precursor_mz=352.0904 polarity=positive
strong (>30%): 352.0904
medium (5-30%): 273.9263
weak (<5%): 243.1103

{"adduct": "[M+Na]+", "formula": "C16H15N3O5", "precursor_ion": "C16H15N3NaO5+", "instrument": "Orbitrap ID-X", "collision_energy": "NCE 20"}
